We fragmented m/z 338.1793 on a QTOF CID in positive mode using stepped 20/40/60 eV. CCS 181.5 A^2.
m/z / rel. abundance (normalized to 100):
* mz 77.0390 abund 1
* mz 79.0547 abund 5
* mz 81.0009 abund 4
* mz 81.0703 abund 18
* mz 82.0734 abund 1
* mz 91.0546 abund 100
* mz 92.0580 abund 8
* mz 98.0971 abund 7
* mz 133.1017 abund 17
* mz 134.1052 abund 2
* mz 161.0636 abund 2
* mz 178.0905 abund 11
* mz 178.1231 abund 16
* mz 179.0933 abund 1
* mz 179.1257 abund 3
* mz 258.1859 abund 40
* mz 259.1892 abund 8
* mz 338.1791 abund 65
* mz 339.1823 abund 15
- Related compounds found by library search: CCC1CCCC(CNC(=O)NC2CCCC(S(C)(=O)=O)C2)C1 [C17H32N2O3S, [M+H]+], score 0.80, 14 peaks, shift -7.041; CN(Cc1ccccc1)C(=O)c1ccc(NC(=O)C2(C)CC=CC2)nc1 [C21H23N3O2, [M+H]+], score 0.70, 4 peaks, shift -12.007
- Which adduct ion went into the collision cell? [M+H]+
- MolecularFormula: C18H27NO3S
- Major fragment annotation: 258.1859 C17H24NO+, 178.1231 C11H16NO+, 178.0905 C7H16NO2S+, 133.1017 C10H13+, 98.0971 C6H12N+, 91.0546 C7H7+, 81.0703 C6H9+, 79.0547 C6H7+
- Proposed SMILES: CCCC(C(=O)NC1CCCC(S(C)(=O)=O)C1)c1ccccc1
